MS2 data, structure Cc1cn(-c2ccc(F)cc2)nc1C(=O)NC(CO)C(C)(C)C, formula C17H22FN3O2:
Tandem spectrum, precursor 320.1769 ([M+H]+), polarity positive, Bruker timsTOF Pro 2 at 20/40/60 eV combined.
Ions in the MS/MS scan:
95.030 / 6% C6H4F+
100.113 / 4% C6H14N+
122.041 / 6%
128.050 / 2%
135.048 / 4%
146.041 / 9% C9H5FN+
148.056 / 5%
155.062 / 2%
160.044 / 4% C9H5FN2+
202.078 / 5% C11H9FN3+
203.062 / 100% C11H8FN2O+
220.088 / 4% C11H11FN3O+
302.167 / 11% C17H21FN3O+
320.177 / 27% C17H23FN3O2+
CCS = 179.0
